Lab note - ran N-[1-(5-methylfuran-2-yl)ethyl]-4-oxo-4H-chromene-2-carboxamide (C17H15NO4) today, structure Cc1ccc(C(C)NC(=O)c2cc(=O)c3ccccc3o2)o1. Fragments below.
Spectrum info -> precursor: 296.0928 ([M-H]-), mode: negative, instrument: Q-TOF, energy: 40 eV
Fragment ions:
101.0397 = 12 "C8H5-"
132.0205 = 13
145.0298 = 100 "C9H5O2-"
224.0435 = 3
224.0472 = 12
240.0764 = 5
CCS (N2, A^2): 175.9
